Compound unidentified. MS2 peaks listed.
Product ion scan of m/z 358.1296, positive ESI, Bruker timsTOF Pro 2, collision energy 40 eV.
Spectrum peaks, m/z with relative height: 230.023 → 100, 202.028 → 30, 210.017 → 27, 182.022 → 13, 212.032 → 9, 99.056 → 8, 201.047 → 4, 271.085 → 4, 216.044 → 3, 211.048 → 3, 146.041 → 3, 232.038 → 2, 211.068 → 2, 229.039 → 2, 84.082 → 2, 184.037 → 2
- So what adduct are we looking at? [M+H]+
- Provide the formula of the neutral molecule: C15H15F4N5O
- What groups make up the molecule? amide, secondary amine, benzene ring, pyrrolidine, trifluoromethyl, aryl fluoride
- Structure, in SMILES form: CN(C(=O)c1nnn(-c2cccc(F)c2)c1C(F)(F)F)C1CCNC1
